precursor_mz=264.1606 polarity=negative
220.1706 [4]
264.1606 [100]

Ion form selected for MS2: [M-H]-
Which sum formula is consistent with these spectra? C15H23NO3
Exercise: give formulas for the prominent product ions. 220.1706 C14H22NO-
Functional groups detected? carboxylic acid, amide, piperidine
What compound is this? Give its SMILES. O=C(O)CC1CCN(C(=O)C2CCC=CCC2)CC1
Instrument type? Orbitrap ID-X
Energy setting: NCE 20
